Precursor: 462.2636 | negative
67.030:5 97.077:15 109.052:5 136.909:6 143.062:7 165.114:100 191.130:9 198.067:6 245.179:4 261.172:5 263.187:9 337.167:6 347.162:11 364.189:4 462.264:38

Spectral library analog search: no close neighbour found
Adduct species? [M-H]-
Determine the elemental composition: C25H33N7O2
Groups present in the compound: amide; alcohol; benzene ring; imidazole; pyrimidine
Any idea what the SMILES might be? CCCCNc1ncc(C(=O)NCc2ccc(-n3ccnc3)cc2)c(NC2CCC(O)CC2)n1
MS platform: Orbitrap ID-X
CE: NCE 45%
